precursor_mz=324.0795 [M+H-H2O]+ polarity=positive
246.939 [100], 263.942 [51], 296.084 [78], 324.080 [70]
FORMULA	C17H15N3O3S
PRECURSOR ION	C17H14N3O2S+
FRAGMENTS	296.084 C16H14N3OS+
NEUTRAL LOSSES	CO (carbon monoxide) to 296.084
SMILES	c1(C(=O)O)ccn(-c2cccc(CNC(=O)Cc3cccs3)c2)n1
INSTRUMENT	Orbitrap ID-X
COLLISION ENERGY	NCE 20%
